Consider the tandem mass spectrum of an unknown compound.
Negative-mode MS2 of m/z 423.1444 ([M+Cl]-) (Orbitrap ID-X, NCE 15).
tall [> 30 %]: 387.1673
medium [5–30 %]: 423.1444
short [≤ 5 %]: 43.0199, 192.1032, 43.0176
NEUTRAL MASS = 388.1747
PRECURSOR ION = C19H24ClN4O5-
FRAGMENTS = 387.1673 C19H23N4O5-
NEUTRAL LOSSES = ClH (hydrogen chloride) to 387.1673
FORMULA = C19H24N4O5
RDBE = 10
GROUPS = ester, amide, methoxy, benzene ring, pyrazole
SMILES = c1(NC(=O)CNC(=O)c2cn(C)nc2OC)ccc(C(=O)OCCCC)cc1
